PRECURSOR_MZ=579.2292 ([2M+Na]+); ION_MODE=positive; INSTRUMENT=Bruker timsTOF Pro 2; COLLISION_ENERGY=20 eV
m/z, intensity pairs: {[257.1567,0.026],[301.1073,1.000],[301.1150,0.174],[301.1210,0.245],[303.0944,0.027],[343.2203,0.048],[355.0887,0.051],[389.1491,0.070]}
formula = C13H18N4OS
